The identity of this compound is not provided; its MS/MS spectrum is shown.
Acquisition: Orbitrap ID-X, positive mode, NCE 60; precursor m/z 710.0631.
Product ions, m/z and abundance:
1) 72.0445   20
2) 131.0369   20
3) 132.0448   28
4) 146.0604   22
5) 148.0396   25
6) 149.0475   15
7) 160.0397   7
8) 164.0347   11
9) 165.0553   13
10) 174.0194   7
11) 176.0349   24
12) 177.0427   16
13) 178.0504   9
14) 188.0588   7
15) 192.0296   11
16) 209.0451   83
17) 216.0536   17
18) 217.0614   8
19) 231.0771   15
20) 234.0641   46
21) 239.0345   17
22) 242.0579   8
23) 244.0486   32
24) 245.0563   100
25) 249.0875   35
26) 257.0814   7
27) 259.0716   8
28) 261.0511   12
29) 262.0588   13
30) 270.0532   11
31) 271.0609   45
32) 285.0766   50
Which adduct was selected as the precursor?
[M+NH4]+
What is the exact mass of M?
692.0263
For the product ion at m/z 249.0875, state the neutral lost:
C16H15NO7S4
Elemental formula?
C28H24N2O11S4
Ring/double-bond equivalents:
18
Class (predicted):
Benzenoids > Benzene and substituted derivatives > Diphenylethers
Structure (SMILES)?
COc1ccc(C(=O)OC2C=COC=C3C2N2C(=O)C4(OC)SSSSC2(C(=O)N4C)C3O)cc1Oc1cc(C=O)ccc1O
